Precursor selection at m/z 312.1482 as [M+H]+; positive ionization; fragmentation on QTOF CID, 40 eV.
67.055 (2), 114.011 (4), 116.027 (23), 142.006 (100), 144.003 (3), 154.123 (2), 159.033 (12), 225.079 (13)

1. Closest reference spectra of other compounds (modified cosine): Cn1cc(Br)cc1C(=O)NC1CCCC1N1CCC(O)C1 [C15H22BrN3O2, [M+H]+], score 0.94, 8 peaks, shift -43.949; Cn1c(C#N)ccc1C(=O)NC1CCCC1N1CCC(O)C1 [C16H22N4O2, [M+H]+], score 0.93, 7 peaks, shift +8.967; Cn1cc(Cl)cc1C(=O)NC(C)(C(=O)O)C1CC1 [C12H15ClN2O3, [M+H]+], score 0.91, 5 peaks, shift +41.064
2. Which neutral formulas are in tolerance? C13H21N5O2S (-2.2 ppm), C15H22ClN3O2 (+2.8 ppm), C12H26ClN3O2S (-8.0 ppm); 28 CHNOPSFCl formulas within 10 ppm
3. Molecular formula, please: C15H22ClN3O2
4. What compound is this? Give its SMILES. C1CC(NC(=O)c2cc(Cl)cn2C)C(N2CCC(O)C2)C1
